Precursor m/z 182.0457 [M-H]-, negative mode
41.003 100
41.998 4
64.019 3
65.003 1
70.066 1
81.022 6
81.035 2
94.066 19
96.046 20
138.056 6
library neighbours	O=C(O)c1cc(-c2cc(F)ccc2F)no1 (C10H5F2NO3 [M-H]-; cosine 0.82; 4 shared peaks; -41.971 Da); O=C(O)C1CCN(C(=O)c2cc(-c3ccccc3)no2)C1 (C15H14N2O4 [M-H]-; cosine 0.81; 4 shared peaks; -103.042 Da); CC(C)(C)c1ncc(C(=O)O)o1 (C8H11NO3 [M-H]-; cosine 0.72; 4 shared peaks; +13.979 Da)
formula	C8H9NO4
smiles	Cc1cc(O)cc(=O)n1CC(=O)O
instrument	Orbitrap ID-X
collision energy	NCE 60
